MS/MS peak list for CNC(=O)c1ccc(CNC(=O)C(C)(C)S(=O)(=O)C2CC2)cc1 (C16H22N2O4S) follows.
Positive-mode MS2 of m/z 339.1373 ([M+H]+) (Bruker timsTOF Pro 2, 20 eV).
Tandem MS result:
strong (>30%): 148.0765 [C9H10NO+]
medium (5-30%): 120.0816 [C8H10N+] 308.0967 [C15H18NO4S+] 339.1389 [C16H23N2O4S+]
weak (<5%): 233.1295 [C13H17N2O2+]
CCS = 176.5
